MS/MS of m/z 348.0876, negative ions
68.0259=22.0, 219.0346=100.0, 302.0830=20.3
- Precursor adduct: [M+HCOO]-
- Which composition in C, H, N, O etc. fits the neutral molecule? C14H14ClN5O
- Which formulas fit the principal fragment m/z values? 302.0830 C14H13ClN5O-, 219.0346 C11H8ClN2O-, 68.0259 C2H2N3-
- Structure, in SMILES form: N#Cc1cc(Cl)ccc1N1CCC(O)(Cn2ccnn2)C1
- Which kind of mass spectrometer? Bruker timsTOF Pro 2
- CE: 20/40 eV combined
- Collision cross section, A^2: 177.9
